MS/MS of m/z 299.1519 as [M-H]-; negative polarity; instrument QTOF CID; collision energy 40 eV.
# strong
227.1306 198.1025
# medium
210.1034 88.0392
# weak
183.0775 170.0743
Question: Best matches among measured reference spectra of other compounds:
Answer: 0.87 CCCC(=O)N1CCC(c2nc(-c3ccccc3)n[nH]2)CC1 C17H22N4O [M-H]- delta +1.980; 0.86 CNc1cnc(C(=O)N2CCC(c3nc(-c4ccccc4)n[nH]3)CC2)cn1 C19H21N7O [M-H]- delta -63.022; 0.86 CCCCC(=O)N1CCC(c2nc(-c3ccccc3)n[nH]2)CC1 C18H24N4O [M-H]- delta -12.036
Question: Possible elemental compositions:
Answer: C11H23F3N4S (-1.3 ppm), C16H20N4O2 (+1.8 ppm), C15H25ClN2O2 (-4.3 ppm), C11H26FN2O4P (-7.5 ppm), C10H25ClN4O4 (+9.1 ppm); 26 CHNOPSFCl formulas within 10 ppm
Question: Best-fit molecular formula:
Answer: C16H20N4O2
Question: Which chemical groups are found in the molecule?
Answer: amide, methoxy, pyridine, piperidine, pyrazole
Question: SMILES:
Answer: COCC(=O)N1CCC(c2cc(-c3ccncc3)[nH]n2)CC1
Question: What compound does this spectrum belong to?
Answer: 2-methoxy-1-{4-[5-(pyridin-4-yl)-1H-pyrazol-3-yl]piperidin-1-yl}ethan-1-one
